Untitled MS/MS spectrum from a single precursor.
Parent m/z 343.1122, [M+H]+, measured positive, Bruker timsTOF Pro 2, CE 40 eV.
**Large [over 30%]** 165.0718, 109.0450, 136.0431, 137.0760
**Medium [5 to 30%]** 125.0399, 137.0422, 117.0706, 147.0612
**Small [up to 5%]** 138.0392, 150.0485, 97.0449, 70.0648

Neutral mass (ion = [M+H]+): 343.1122 - 1.0073 = 342.1049 Da.
88 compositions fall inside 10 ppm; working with C15H19FN2O4S (-0.1 ppm; RDBE 7).
Assigned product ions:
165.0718 C10H10FO+, loss of C5H10N2O3S
137.0760 C9H10F+, loss of C6H10N2O4S
136.0431 C4H10NO2S+, loss of C11H10FNO2
125.0399 C7H6FO+, loss of C8H14N2O3S
109.0450 C7H6F+, loss of C8H14N2O4S; fluorobenzyl
Candidate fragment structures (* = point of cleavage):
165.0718 *C1CCCOc2ccc(F)cc21
136.0431 *NC1CCS(=O)(=O)C1
125.0399 *COc1ccc(F)cc1*
Result: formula C15H19FN2O4S, SMILES O=C(NC1CCS(=O)(=O)C1)NC1CCCOc2ccc(F)cc21
